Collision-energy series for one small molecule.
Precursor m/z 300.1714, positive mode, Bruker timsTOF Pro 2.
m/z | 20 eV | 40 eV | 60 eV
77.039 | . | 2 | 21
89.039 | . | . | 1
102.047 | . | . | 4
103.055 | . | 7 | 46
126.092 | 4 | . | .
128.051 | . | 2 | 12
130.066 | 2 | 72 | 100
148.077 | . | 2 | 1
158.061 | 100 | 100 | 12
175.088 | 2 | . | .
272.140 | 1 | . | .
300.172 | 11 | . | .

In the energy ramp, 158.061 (C10H8NO+) starts as the base peak and 130.066 (C9H8N+) ends as it.
Name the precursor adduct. [M+H]+. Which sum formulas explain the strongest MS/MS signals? 158.061 C10H8NO+; 130.066 C9H8N+; 128.051 C9H6N+; 77.039 C6H5+. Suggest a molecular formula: C17H21N3O2. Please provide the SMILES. c1cc2c(C(=O)N3CC(NC4CCOC4)C3)cccc2n1C.
